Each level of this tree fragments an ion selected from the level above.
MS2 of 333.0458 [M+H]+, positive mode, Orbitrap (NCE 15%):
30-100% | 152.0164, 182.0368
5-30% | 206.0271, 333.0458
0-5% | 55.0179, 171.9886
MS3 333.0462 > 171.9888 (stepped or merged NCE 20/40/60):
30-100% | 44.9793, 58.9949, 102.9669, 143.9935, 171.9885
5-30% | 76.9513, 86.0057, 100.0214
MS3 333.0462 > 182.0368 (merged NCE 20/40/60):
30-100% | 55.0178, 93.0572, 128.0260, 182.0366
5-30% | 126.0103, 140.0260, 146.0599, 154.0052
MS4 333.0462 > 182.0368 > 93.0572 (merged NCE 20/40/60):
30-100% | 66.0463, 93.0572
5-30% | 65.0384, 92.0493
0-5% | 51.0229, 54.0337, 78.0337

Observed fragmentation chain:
C16H14ClN2O2S+ -(C7H5NOS)-> C9H9ClNO+ -(C3H2ClO)-> C6H7N+
- Composition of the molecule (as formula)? C16H13ClN2O2S
- Report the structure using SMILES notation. O=C(CCSc1nc2ccccc2o1)Nc1ccccc1Cl
